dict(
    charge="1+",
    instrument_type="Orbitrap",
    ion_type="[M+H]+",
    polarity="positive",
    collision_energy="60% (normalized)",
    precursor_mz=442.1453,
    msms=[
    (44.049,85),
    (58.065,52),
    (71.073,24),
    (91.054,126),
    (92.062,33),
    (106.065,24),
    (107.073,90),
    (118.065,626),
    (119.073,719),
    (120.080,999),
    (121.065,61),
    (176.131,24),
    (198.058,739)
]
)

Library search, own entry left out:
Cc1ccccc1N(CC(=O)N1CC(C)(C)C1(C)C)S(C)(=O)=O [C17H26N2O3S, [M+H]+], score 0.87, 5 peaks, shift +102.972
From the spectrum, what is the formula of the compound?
C19H27N3O5S2
For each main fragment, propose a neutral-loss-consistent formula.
198.058 C9H12NO2S+, 120.080 C8H10N+, 119.073 C8H9N+
IHD?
8
Q: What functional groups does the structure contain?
tertiary amine, aniline nitrogen, sulfonamide, benzene ring
Putative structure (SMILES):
CN(CCOc1ccc(NS(C)(=O)=O)cc1)CCc1ccc(NS(C)(=O)=O)cc1
Identity:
Dofetilide
